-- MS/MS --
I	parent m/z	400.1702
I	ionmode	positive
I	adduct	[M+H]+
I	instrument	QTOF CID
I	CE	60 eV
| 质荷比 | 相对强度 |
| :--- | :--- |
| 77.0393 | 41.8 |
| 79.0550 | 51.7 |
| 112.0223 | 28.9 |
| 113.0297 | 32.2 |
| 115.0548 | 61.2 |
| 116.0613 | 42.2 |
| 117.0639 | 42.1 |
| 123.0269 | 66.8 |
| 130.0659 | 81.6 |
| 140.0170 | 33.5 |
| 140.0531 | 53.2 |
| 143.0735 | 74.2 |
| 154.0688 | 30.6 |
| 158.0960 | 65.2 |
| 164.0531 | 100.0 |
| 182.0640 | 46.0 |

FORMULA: C21H25N3O3S
GROUPS: amide; carbamate; benzene ring; thiazole
SMILES: c1cc2c(c(N3CCOC3=O)c1)CCN(C(=O)c1sc(C)nc1CC(C)C)C2
